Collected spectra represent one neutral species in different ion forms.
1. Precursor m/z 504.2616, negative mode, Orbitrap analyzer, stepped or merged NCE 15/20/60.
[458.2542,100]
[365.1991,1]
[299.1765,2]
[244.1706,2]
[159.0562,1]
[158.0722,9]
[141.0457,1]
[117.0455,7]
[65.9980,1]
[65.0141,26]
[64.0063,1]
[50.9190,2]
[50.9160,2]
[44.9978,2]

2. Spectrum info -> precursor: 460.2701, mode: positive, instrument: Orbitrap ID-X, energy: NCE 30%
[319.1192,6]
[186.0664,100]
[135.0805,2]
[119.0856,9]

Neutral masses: 459.2634 from 504.2616 as [M+HCOO]-; 459.2628 from 460.2701 as [M+H]+.
formula	C27H33N5O2
fragments	from the [M+H]+ precursor, 319.1192 C18H15N4O2+; 186.0664 C10H8N3O+
smiles	Nc1c(C(=O)NCc2ccc(C(=O)NCCCC3CCCCC3)cc2)cnn1-c1ccccc1
